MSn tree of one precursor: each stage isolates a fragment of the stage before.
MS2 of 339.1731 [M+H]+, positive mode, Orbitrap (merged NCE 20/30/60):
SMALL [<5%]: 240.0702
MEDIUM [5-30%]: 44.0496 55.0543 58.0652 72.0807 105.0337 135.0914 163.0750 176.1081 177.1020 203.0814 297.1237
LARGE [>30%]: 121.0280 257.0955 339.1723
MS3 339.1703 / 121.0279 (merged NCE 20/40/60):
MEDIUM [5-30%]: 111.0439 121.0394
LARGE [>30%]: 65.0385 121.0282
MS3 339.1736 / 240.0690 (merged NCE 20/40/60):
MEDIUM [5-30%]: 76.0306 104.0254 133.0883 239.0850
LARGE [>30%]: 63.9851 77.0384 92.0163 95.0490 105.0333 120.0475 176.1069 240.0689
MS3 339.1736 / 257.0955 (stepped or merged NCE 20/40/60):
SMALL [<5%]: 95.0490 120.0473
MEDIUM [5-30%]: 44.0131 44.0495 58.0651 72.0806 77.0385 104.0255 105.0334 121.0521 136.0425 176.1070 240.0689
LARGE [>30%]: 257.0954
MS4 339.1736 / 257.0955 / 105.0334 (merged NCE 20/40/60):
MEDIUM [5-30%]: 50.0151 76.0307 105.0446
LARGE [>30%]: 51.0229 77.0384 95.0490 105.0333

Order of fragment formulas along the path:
C17H27N2O3S+, minus C6H13N gives C11H14NO3S+
C17H27N2O3S+, minus C6H10 gives C11H17N2O3S+, minus C4H12N2O2S gives C7H5O+
Q: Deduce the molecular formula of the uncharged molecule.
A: C17H26N2O3S
Q: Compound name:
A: N-cyclohexyl-4-(diethylsulfamoyl)benzamide
Q: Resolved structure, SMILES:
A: CCN(CC)S(=O)(=O)c1ccc(C(=O)NC2CCCCC2)cc1
